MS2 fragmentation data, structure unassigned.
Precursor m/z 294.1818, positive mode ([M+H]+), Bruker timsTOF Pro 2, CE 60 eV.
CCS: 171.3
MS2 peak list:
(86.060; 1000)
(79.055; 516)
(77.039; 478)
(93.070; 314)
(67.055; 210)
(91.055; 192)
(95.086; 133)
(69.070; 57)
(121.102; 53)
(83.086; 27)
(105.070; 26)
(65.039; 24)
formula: C15H23N3O3
smiles: O=C(CCC1CCCCC1)N1CCOCC1c1ncon1
